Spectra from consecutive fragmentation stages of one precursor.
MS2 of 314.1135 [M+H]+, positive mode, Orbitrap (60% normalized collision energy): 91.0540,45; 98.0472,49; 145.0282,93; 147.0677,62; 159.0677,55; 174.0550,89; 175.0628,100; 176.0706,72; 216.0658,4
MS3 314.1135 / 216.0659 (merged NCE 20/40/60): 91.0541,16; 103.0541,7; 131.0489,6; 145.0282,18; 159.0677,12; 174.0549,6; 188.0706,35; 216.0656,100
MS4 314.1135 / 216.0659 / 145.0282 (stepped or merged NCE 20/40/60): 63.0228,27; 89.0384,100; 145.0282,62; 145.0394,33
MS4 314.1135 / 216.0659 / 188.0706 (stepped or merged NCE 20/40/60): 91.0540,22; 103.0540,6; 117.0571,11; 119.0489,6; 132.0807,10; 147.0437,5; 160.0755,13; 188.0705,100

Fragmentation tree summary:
C16H16N3O4+, minus C4H6N2O gives C12H10NO3+, minus C3H5NO gives C9H5O2+
C16H16N3O4+, minus C4H6N2O gives C12H10NO3+, minus CO gives C11H10NO2+
{"formula": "C16H15N3O4", "smiles": "Cc1cc(NC(=O)COc2cccc3c(=O)n(C)ccc23)no1"}
